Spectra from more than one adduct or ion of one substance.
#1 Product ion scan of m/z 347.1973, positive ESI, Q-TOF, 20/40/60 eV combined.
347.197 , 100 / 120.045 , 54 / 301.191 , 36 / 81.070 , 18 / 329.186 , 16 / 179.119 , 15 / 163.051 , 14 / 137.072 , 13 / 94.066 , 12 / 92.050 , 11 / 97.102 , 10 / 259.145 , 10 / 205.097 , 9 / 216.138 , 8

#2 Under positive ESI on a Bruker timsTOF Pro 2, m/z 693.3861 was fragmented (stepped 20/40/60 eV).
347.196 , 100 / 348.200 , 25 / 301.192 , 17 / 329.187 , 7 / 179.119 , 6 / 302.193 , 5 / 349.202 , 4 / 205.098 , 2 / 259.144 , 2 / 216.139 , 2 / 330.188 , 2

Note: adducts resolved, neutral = 346.1900 from 347.1973 as [M+H]+, 346.1894 from 693.3861 as [2M+H]+.
Q: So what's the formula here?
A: C19H26N2O4
Q: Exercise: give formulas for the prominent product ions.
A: from the [M+H]+ precursor, 329.186 C19H25N2O3+; 301.191 C18H25N2O2+; 179.119 C10H15N2O+; 120.045 C7H6NO+; 81.070 C6H9+
Q: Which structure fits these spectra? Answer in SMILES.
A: CC(C)NC(=O)c1ccc(NC(=O)CC2(C(=O)O)CCCCC2)cc1
